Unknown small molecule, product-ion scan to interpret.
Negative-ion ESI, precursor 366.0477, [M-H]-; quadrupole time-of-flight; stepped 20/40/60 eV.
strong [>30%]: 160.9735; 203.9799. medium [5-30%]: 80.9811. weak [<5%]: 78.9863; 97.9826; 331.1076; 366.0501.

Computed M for [M-H]-: 366.0477 + 1.0073 = 367.0550
Within 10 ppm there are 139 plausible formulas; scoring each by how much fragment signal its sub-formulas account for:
C14H11F2N5O3S -0.2 ppm, 99%
C16H17NO5S2 +0.4 ppm, 99%
C12H13F3N3O5P +1.3 ppm, 99%
C9H14F4N3O6P -1.8 ppm, 99%
C13H18FNO6S2 -2.7 ppm, 99%
Equal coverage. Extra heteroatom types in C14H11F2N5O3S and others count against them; C16H17NO5S2 stands (+0.4 ppm, RDBE 9).
Reading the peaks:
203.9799 C6H6NO3S2-, loss of C10H10O2
160.9735 C5H5O2S2-, loss of C11H11NO3
80.9811 C4HS-, loss of C12H15NO5S
78.9863 CH3O2S-, loss of C15H13NO3S
Substructures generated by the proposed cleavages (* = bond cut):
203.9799 *NC(=O)c1ccc(S(C)(=O)=O)s1
160.9735 *c1ccc(S(C)(=O)=O)s1
80.9811 *c1ccc(*)s1
78.9863 *S(C)(=O)=O
Formula C16H17NO5S2 - structure CC(CNC(=O)c1ccc(S(C)(=O)=O)s1)(C(=O)O)c1ccccc1.
